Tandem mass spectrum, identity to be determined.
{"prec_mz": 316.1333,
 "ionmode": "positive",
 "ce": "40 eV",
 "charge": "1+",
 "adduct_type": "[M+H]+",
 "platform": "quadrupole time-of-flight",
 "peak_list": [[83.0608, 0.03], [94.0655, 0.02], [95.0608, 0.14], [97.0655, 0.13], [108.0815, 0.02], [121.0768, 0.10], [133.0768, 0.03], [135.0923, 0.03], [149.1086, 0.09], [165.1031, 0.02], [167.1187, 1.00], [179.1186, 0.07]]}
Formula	C13H21N3O4S
Name	N-{[(2R,3S)-2-(1-methyl-1H-pyrazol-5-yl)oxan-3-yl]methyl}oxetane-3-sulfonamide
Smiles	Cn1nccc1C1OCCCC1CNS(=O)(=O)C1COC1
